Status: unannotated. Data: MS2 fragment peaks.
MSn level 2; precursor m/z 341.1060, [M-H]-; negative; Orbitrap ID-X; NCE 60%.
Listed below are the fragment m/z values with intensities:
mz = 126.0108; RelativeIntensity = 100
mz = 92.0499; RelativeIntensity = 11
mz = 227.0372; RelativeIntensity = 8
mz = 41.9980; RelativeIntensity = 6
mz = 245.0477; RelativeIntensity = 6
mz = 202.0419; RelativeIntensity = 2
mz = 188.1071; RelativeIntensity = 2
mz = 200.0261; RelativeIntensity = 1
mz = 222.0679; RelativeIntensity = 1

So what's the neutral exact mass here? 342.1135
What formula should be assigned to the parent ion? C19H18ClN2O2-
Which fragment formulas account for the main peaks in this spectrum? 227.0372 C13H8ClN2-; 92.0499 C6H6N-; 41.9980 CNO-
Which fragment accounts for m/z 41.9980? CNO-
From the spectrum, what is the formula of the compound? C19H19ClN2O2
Double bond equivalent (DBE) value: 11
Substructure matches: amide, benzene ring, aryl chloride
Annotation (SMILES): O=C(Nc1ccc(Cl)cc1)c1ccccc1NC(=O)C1CCCC1
Any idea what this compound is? N-(4-chlorophenyl)-2-[(cyclopentylcarbonyl)amino]benzamide
